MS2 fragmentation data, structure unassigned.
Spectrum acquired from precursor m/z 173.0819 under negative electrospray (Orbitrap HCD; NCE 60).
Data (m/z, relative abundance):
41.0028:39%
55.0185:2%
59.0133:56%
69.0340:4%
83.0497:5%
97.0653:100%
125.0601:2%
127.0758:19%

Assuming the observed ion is [M-H]-, M is 173.0819 + 1.0073 = 174.0892 Da.
Just C8H14O4 matches inside 5 ppm; mass error -0.2 ppm, RDBE 2.
Peak-by-peak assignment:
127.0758 C7H11O2-, loss of formic acid (or H2O + CO) (CH2O2)
97.0653 C6H9O-, loss of C2H4O3
83.0497 C5H7O-, loss of C3H6O3
69.0340 C4H5O-, loss of C4H8O3
59.0133 C2H3O2-, loss of C6H10O2; acetate or sugar cross-ring ion
41.0028 C2HO-, loss of C6H12O3
Fragments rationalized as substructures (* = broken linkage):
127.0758 *C(C)(O)C1CCOCC1
83.0497 *C1CCOCC1
69.0340 *CCOCC*
Answer: C8H14O4, CC(O)(C(=O)O)C1CCOCC1
